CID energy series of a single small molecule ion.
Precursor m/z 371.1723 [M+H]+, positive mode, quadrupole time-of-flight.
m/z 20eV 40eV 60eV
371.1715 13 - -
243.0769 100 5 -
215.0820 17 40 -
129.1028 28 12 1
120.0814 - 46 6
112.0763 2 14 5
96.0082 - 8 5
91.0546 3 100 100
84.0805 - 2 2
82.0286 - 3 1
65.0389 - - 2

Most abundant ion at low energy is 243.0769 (C13H11N2O3+); at high energy it is 91.0546 (C7H7+).
Product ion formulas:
243.0769 C13H11N2O3+; 215.0820 C12H11N2O2+; 129.1028 C6H13N2O+; 112.0763 C6H10NO+; 91.0546 C7H7+
Which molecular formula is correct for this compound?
C19H22N4O4
Give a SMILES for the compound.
NC(=O)C1CCN(C(=O)Cn2c(=O)ccn(Cc3ccccc3)c2=O)CC1
